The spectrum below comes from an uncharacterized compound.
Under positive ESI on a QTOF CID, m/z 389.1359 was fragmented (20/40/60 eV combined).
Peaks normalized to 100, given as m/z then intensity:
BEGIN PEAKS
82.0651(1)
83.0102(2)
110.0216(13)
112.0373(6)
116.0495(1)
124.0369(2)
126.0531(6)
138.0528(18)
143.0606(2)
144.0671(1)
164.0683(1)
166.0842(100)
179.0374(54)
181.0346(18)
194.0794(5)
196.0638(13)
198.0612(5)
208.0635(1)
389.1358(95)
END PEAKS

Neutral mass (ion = [M+H]+): 389.1359 - 1.0073 = 388.1286 Da.
Of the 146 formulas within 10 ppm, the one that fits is C17H20ClF3N4O (+2.2 ppm, RDBE 8).
Diagnostic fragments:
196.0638 C9H11ClN3+, loss of C8H10F3NO
179.0374 C9H8ClN2+, loss of C8H13F3N2O
166.0842 C7H11F3N+, loss of C10H10ClN3O
138.0528 C5H7F3N+, loss of C12H14ClN3O
110.0216 C3H3F3N+, loss of C14H18ClN3O
Likely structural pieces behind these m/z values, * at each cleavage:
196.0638 *NCc1nc2cccc(Cl)c2n1C
179.0374 *Cc1nc2cccc(Cl)c2n1C
166.0842 *C1CCCN(CC(F)(F)F)C1
Record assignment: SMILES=FC(F)(F)CN1CCCC(C(=O)NCc2nc3cccc(Cl)c3n2C)C1; formula=C17H20ClF3N4O
Remember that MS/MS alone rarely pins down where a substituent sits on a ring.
